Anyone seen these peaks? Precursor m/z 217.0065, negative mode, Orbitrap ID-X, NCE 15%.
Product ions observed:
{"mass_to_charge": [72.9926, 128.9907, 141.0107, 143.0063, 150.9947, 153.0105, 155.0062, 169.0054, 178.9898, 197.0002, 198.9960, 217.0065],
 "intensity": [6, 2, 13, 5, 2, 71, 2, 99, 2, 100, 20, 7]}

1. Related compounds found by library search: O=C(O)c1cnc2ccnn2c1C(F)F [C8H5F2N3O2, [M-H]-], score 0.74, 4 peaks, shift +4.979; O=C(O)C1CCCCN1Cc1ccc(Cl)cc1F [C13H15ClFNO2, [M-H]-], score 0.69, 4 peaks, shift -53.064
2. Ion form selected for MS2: [M-H]-
3. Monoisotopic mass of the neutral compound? 218.0146
4. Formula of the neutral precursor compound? C9H8ClFO3
5. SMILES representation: O=C(O)C(O)Cc1c(F)cccc1Cl
